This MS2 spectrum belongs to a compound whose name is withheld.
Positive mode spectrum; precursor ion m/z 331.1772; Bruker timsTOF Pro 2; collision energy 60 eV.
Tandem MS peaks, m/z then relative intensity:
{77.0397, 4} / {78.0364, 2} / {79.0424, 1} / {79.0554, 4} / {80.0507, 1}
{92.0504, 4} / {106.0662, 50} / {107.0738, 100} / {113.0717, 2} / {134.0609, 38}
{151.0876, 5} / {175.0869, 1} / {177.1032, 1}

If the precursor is [M+H]+, then M = 331.1772 - 1.0073 = 330.1699 Da.
Q: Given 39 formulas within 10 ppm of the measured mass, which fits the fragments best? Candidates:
C10H22N10OS +0.1 ppm, 100%
C17H22N4O3 +2.2 ppm, 100%
C15H19FN8 -5.3 ppm, 100%
C22H22N2O -10.0 ppm, 100%
Both C17H22N4O3 and C15H19FN8 annotate the same product ions, yet the formula is C17H22N4O3 (+2.2 ppm, RDBE 9).
My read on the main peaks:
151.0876 C8H11N2O+, loss of C9H12N2O2
134.0609 C8H8NO+, loss of C9H15N3O2
107.0738 C7H9N+, loss of C10H14N3O3
106.0662 C7H8N+, loss of C10H15N3O3
92.0504 C6H6N+, loss of C11H17N3O3
77.0397 C6H5+, loss of C11H18N4O3
Substructures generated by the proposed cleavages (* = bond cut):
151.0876 *NC(=O)Cc1cccnc1C
134.0609 *C(=O)Cc1cccnc1C
107.0738 *Cc1cccnc1C
106.0662 *Cc1cccnc1C
The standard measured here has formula C17H22N4O3 and structure CCn1cc(OC2COCC2NC(=O)Cc2cccnc2C)cn1.
